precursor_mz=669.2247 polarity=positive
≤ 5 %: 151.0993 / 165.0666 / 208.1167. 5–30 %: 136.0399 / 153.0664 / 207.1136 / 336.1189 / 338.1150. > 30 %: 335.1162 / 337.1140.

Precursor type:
[2M+H]+
Formula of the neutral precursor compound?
C17H19ClN2O3
Precursor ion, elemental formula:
C34H39Cl2N4O6+
Main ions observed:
335.1162 C17H20ClN2O3+; 207.1136 C11H15N2O2+; 165.0666 C8H9N2O2+; 153.0664 C7H9N2O2+; 136.0399 C7H6NO2+
Can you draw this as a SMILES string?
CCC(CNC(=O)c1ccn(C)c(=O)c1)Oc1ccccc1Cl
MS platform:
Bruker timsTOF Pro 2
CE:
20/40/60 eV combined
Collision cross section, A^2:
246.1
